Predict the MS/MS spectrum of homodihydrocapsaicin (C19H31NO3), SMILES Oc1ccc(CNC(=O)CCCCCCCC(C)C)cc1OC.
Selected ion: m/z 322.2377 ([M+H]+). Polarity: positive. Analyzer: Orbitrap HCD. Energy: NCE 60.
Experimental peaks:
Peak m/z, I (%), assignment
94.041, 5, C6H6O+
122.036, 16, C7H6O2+
137.059, 100, C8H9O2+
